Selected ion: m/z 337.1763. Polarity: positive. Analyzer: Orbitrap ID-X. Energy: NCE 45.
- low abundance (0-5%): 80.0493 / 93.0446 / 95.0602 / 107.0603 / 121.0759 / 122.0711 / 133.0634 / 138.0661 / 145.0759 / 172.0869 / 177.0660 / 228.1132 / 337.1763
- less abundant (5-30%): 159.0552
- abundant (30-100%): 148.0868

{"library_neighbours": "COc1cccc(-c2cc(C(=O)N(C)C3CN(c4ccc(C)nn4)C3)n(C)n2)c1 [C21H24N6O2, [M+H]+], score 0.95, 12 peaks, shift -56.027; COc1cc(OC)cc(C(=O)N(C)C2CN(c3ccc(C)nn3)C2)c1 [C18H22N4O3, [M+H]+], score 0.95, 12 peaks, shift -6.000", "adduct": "[M+H]+", "formula": "C18H20N6O", "fragments": "159.0552 C9H7N2O+; 148.0868 C8H10N3+; 121.0759 C7H9N2+", "smiles": "Cc1ccc(N2CC(N(C)C(=O)c3nn(C)c4ccccc34)C2)nn1"}
